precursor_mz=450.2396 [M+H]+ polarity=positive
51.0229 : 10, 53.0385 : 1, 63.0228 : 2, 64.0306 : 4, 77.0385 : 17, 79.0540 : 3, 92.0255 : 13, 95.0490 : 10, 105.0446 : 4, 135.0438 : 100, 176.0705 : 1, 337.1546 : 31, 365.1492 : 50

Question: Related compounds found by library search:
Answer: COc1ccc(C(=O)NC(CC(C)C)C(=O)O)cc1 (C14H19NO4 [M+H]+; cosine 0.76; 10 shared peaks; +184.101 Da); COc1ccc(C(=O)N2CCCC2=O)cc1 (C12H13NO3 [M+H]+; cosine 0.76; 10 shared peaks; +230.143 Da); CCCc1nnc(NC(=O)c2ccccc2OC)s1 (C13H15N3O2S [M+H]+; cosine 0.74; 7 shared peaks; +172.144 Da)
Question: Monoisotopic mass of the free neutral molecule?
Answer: 449.2315
Question: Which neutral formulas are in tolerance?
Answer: C26H31N3O4 (+1.9 ppm), C16H32FN9O3S (-2.1 ppm), C18H35F4N3O3S (-2.7 ppm), C20H32N7O3P (+4.2 ppm); 57 CHNOPSFCl formulas within 5 ppm
Question: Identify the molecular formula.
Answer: C26H31N3O4
Question: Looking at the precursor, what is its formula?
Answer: C26H32N3O4+
Question: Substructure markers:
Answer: 135.0438 = methylenedioxybenzyl or methoxybenzoyl, 77.0385 = phenyl
Question: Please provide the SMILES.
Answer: c1ccc(C(=O)N2Cc3cc(NC(=O)CC)ccc3CC2C(=O)N2CCCCC2)c(OC)c1
Question: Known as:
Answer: N-[2-(2-METHOXYBENZOYL)-3-(PIPERIDINE-1-CARBONYL)-1,2,3,4-TETRAHYDROISOQUINOLIN-7-YL]PROPANAMIDE
Question: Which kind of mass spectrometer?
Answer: Orbitrap ID-X, MSn scans merged into one pseudo-MS2
Question: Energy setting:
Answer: merged NCE 15/20/40/60
